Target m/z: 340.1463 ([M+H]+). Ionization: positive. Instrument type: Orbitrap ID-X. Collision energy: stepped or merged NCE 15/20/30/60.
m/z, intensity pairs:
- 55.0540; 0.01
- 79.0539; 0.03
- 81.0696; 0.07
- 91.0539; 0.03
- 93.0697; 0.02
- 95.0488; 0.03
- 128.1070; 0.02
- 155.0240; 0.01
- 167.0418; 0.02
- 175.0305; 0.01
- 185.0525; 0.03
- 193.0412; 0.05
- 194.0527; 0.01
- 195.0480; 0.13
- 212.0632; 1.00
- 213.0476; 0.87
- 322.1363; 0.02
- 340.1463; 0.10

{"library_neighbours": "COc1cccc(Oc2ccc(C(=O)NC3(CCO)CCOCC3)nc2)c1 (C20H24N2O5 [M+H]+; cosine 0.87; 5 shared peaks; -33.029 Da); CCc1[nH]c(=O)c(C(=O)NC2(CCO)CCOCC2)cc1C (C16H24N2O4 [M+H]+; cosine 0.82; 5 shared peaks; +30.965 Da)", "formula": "C16H19F2N3O3", "rdbe": "8", "smiles": "O=C(NC1(CCO)CCOCC1)c1cccc2[nH]c(C(F)F)nc12"}
